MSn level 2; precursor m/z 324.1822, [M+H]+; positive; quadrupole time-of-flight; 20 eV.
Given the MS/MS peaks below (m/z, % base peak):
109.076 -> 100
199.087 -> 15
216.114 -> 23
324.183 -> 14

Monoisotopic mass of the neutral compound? 323.1746
Which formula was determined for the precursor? C18H22N5O+
Peak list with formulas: 216.114 C12H14N3O+, 199.087 C12H11N2O+, 109.076 C6H9N2+
Annotate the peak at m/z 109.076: C6H9N2+
Which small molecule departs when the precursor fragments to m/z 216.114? C6H8N2
MolecularFormula: C18H21N5O
Sum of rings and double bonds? 11
Q: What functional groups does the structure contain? amide, benzene ring, imidazole, pyrazole
Proposed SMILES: CC(C)(NC(=O)c1ccn(CCc2ccccc2)n1)c1ncc[nH]1
